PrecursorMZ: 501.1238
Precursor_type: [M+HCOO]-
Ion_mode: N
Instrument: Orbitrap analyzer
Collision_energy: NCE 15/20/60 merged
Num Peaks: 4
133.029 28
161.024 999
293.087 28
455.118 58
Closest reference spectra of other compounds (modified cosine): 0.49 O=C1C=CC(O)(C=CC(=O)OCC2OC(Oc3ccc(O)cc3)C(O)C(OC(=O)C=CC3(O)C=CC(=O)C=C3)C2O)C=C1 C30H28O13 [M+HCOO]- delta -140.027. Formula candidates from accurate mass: C12H25ClF3N6O5P (-1.9 ppm), C14H29ClO14 (+2.2 ppm), C20H24O12 (-2.6 ppm), C16H29ClN4O5S2 (-2.6 ppm); 162 CHNOPSFCl formulas within 5 ppm. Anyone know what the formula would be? C20H24O12. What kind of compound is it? Coumarins and derivatives / Coumarin glycosides. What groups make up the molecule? alcohol, glycoside, benzene ring. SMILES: OCC1(O)COC(OCC2OC(Oc3ccc4ccc(=O)oc4c3)C(O)C(O)C2O)C1O. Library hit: apiosylskimmin.
